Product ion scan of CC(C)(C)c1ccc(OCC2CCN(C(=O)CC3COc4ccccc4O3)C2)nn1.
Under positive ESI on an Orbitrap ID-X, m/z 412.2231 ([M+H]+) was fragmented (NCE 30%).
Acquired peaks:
big peaks, 30-100%:
84.0805 [C5H10N+]
mid-size peaks, 5-30%:
260.1281 [C15H18NO3+]	236.1757 [C13H22N3O+]	412.2232 [C23H30N3O4+]	153.1020 [C8H13N2O+]
small peaks, 0-5%:
302.1865 [C17H24N3O2+]	56.0493 [C3H6N+]	303.1939	135.0440 [C8H7O2+]	177.0545 [C10H9O3+]	150.0914 [C9H12NO+]
